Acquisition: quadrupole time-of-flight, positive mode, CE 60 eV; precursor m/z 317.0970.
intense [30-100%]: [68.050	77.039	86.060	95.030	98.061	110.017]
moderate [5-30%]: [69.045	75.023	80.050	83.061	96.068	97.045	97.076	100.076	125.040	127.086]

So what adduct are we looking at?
[M+H]+
Formulas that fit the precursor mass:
C11H11F3N6O2 (+0.5 ppm), C13H17FN2O4S (+1.3 ppm), C11H19F2O6P (+3.1 ppm), C15H18ClFO4 (+6.2 ppm), C11H21ClO8 (-8.8 ppm); 65 CHNOPSFCl formulas within 10 ppm
Formula:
C13H17FN2O4S
Which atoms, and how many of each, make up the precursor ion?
C13H18FN2O4S+
Assigned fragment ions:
110.017 C6H3FO+; 98.061 C5H8NO+; 95.030 C6H4F+; 86.060 C4H8NO+; 68.050 C4H6N+
Report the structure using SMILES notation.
COc1cc(S(=O)(=O)N2CCOC3CNCC32)ccc1F
